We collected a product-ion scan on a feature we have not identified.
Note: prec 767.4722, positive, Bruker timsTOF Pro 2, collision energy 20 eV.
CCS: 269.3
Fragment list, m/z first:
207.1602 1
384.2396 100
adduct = [2M+H]+
formula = C21H29N5O2
name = N-[(3-ethoxyphenyl)methyl]-2-{5H,6H,7H,8H-[1,2,4]triazolo[4,3-a]pyridin-3-yl}piperidine-1-carboxamide
smiles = CCOc1cccc(CNC(=O)N2CCCCC2c2nnc3n2CCCC3)c1
